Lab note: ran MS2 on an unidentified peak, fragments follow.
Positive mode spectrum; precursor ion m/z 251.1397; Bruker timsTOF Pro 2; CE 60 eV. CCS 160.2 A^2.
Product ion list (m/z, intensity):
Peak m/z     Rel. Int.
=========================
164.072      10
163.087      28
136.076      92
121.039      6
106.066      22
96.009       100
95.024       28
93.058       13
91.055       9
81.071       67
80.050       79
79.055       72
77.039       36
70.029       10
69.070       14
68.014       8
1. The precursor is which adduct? [M+H]+
2. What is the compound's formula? C13H18N2O3
3. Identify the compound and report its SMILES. O=C(NC1CCOC1)c1coc(C2CCCC2)n1
